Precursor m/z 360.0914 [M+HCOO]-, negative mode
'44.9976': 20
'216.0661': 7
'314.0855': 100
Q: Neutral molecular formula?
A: C17H17NO3S
Q: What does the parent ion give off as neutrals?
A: CH2O2 (formic acid from the adduct) to 314.0855
Q: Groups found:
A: amide; alcohol; benzene ring; furan; thiophene
Q: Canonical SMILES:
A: c1sccc1CC(C)(O)CNC(=O)c1cc2ccccc2o1
Q: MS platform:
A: Orbitrap ID-X
Q: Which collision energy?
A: NCE 15%
